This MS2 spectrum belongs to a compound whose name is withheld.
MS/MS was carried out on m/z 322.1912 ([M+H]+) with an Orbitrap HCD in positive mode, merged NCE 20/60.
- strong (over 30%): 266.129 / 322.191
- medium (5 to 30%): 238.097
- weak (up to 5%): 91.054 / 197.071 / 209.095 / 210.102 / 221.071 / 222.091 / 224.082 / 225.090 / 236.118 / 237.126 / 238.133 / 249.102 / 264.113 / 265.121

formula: C20H23N3O
smiles: CCCCOc1ccc(-c2c(C#N)c(N)nc3c2CCCC3)cc1
